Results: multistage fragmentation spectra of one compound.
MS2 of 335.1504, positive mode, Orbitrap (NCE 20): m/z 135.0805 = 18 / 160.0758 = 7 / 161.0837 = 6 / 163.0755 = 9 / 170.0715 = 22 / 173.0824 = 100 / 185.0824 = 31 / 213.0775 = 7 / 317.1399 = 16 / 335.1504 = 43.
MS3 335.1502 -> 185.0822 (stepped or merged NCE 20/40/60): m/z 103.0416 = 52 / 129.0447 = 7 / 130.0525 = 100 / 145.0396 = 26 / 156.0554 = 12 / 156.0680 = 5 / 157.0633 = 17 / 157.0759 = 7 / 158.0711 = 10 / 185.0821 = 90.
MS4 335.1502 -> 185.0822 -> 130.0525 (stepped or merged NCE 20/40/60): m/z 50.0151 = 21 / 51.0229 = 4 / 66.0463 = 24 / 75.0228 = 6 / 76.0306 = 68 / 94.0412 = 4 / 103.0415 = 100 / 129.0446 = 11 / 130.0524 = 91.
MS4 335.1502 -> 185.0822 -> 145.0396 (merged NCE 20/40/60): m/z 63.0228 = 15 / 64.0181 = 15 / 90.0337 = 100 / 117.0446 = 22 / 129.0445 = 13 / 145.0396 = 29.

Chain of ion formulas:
C19H19N4O2+ -(C9H10O2)-> C10H9N4+ -(C2H3N2)-> C8H6N2+
{"adduct": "[M+H]+", "formula": "C19H18N4O2", "smiles": "Cc1cc(C)cc(OCC(=O)NN=Cc2cnc3ccccc3n2)c1"}
